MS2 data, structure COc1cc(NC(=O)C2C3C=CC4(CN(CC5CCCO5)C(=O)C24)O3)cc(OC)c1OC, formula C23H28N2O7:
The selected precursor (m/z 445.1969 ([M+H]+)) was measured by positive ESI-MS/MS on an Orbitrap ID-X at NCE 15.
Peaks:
over 30%: 182.118 262.107
5 to 30%: 81.033
up to 5%: 182.081 264.087
